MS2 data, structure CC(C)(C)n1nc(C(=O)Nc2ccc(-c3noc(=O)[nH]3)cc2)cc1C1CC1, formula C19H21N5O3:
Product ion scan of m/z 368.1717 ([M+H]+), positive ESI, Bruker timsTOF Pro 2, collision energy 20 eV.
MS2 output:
<pre>
- 135.056[100.0] "C7H7N2O+"
- 312.110[71.0] "C15H14N5O3+"
- 191.119[7.2] "C11H15N2O+"
</pre>
Ion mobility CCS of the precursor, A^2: 202.4
